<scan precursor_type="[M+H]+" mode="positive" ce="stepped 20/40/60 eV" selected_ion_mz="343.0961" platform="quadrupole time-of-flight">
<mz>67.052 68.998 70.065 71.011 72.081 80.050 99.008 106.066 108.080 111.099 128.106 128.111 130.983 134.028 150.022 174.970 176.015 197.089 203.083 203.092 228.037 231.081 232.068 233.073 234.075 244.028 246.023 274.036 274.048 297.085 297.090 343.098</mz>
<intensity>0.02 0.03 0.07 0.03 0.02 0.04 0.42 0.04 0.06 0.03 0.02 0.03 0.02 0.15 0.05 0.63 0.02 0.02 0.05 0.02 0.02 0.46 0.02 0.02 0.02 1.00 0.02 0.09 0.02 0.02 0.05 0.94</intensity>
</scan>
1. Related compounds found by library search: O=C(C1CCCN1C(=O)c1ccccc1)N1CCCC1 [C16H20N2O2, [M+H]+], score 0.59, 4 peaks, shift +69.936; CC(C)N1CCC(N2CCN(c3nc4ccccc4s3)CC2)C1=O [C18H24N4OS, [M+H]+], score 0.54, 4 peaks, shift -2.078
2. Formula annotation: C14H18N2O6S
3. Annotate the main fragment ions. 244.028 C9H10NO5S+; 231.081 C9H15N2O3S+; 174.970 C5H3O5S+; 134.028 C4H8NO2S+; 70.065 C4H8N+
4. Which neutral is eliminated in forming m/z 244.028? C5H9NO
5. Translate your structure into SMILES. O=C(O)c1ccc(S(=O)(=O)N2CCCC2C(=O)N2CCCC2)o1
